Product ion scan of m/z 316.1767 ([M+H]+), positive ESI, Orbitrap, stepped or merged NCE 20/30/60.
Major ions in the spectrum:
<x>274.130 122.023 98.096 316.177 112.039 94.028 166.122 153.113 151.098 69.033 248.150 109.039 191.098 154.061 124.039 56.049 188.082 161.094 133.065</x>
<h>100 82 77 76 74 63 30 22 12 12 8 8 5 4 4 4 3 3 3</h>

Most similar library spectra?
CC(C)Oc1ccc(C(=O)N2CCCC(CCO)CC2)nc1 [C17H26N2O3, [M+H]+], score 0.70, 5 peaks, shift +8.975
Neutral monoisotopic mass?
315.1695
Formula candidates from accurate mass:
C12H26FNO7 (+0.3 ppm), C16H21N5O2 (-0.3 ppm), C16H29NOS2 (+1.2 ppm), C13H27F2NO3S (+4.6 ppm); 12 CHNOPSFCl formulas within 5 ppm
Determine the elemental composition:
C16H21N5O2
Losses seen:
C3H6 (propene) to 274.130
What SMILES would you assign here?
CC(C)n1cnnc1C1CCN(C(=O)c2cncc(O)c2)CC1
